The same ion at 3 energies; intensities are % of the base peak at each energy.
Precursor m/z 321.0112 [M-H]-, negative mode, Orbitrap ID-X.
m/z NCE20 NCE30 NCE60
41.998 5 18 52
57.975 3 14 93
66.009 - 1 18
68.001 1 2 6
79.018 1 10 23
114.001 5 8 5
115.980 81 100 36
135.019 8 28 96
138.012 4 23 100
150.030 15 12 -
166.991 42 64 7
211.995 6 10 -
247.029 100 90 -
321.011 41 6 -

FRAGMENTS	166.991 C6H3N2O2S-; 135.019 C6H3N2O2-; 57.975 CNS-; 41.998 CNO-
FORMULA	C12H10N4O3S2
SMILES	c1(C)csc(NC(=O)CSc2nnc(-c3ccco3)o2)n1
